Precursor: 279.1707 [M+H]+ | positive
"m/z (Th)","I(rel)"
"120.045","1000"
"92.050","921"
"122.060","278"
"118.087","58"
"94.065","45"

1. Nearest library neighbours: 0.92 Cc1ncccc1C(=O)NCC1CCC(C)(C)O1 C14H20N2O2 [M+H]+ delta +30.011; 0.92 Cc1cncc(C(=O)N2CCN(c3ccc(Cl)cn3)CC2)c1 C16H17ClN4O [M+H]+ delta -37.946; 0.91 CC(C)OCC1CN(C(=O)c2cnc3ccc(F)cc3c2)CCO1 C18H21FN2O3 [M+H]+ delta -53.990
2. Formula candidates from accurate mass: C15H22N2O3 (+1.4 ppm), C13H27O4P (-4.6 ppm), C14H27ClO3 (-5.2 ppm); 12 CHNOPSFCl formulas within 10 ppm
3. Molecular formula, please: C15H22N2O3
4. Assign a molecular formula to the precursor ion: C15H23N2O3+
5. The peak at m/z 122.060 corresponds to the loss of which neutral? C8H15NO2
6. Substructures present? amide, pyridine, morpholine
7. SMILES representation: Cc1ncccc1C(=O)N1CCOC(COC(C)C)C1
8. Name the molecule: 4-(2-methylpyridine-3-carbonyl)-2-[(propan-2-yloxy)methyl]morpholine
9. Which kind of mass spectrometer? Bruker timsTOF Pro 2
10. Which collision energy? 40 eV
11. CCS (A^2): 168.9
